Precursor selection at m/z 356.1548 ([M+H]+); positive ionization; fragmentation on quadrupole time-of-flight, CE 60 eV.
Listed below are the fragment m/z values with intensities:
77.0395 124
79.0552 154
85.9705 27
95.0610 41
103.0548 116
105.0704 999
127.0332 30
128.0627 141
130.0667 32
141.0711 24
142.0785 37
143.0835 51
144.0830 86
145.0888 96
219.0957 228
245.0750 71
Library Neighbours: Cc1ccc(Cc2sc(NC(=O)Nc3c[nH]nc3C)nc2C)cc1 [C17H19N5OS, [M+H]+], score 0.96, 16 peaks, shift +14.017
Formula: C18H21N5OS
Fragments: 219.0957 C12H15N2S+; 105.0704 C8H9+; 103.0548 C8H7+; 79.0552 C6H7+; 77.0395 C6H5+
Name: 3-(3,5-dimethyl-1H-pyrazol-4-yl)-1-{4-methyl-5-[(4-methylphenyl)methyl]-1,3-thiazol-2-yl}urea
Smiles: Cc1ccc(Cc2sc(NC(=O)Nc3c(C)n[nH]c3C)nc2C)cc1
